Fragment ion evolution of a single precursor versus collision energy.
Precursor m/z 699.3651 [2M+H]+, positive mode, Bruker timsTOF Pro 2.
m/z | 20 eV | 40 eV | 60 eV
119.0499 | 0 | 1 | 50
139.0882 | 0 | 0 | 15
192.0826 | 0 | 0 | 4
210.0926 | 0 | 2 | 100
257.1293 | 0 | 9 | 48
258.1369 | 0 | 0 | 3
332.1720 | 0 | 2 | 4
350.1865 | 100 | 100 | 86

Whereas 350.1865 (C21H24N3O2+) is the most intense fragment under gentle conditions, 210.0926 (C14H12NO+) prevails under harsh ones.
fragments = 350.1865 C21H24N3O2+, 257.1293 C15H17N2O2+, 210.0926 C14H12NO+, 139.0882 C7H11N2O+, 119.0499 C8H7O+
formula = C21H23N3O2
smiles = c1cc(CN2CCC3C(=O)NCC3C2)cc(C(=O)Nc2ccccc2)c1
name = rac-3-{[(3aR,7aS)-1-oxo-octahydro-1H-pyrrolo[3,4-c]pyridin-5-yl]methyl}-N-phenylbenzamide
